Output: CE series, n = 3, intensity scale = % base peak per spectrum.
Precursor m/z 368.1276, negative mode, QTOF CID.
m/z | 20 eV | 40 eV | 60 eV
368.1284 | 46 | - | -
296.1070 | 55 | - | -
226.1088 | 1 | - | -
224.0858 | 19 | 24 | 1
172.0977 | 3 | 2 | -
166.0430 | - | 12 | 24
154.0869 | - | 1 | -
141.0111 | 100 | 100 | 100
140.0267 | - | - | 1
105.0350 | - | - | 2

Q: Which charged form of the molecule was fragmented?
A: [M-H]-
Q: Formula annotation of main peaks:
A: 296.1070 C15H19ClNO3-, 224.0858 C12H15ClNO-, 166.0430 C9H9ClN-, 141.0111 C7H6ClO-
Q: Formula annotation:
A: C18H24ClNO5
Q: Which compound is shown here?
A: 3-[2-(4-chloro-3-methylphenoxy)-N-(oxan-4-yl)propanamido]propanoic acid
Q: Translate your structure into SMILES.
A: Cc1cc(OC(C)C(=O)N(CCC(=O)O)C2CCOCC2)ccc1Cl
